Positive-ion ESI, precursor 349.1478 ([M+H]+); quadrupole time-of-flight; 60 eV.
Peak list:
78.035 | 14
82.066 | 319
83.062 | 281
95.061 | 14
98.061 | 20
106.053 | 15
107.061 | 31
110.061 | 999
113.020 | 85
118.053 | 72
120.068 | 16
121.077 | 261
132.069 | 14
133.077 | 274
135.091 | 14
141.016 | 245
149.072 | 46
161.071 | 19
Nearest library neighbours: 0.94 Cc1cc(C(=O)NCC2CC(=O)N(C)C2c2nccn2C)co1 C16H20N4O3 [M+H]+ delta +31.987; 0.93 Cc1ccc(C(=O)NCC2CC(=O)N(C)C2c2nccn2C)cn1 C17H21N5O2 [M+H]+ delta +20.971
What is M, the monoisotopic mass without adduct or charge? 348.1398
From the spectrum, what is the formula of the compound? C17H18F2N4O2
Peak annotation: 141.016 C7H3F2O+; 113.020 C6H3F2+; 83.062 C4H7N2+; 82.066 C5H8N+
How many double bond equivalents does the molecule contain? 10
Which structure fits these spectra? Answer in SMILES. CN1C(=O)CC(CNC(=O)c2cccc(F)c2F)C1c1nccn1C
